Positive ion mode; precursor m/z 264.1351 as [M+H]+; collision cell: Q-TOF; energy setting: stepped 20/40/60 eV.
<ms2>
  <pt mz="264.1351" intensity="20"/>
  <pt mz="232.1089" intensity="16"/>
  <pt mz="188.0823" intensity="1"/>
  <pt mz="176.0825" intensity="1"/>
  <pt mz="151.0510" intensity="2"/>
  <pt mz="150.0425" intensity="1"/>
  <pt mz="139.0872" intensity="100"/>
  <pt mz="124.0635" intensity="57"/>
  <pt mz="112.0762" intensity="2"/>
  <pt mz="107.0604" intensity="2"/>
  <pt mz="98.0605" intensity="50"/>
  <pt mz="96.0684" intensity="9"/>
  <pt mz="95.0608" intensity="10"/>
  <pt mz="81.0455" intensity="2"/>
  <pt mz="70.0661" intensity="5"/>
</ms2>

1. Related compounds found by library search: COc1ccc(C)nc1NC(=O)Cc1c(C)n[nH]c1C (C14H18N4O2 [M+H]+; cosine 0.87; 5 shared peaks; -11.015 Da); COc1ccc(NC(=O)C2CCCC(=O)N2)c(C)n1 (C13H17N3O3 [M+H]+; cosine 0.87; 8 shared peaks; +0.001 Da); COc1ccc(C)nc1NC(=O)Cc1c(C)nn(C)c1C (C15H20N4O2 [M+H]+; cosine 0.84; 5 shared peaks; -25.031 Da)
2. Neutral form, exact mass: 263.1270
3. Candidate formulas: C13H17N3O3 (+3.2 ppm), C12H22ClNO3 (-3.8 ppm), C13H17F4N (-7.2 ppm), C13H20ClF2N (+9.8 ppm); 12 CHNOPSFCl formulas within 10 ppm
4. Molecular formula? C13H17N3O3
5. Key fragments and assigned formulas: 139.0872 C7H11N2O+, 124.0635 C6H8N2O+, 98.0605 C5H8NO+
6. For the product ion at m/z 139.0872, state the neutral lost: C6H7NO2
7. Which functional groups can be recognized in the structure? amide; lactam; methoxy; pyridine
8. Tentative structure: COc1ncc(C)cc1NC(=O)C1CCCC(=O)N1
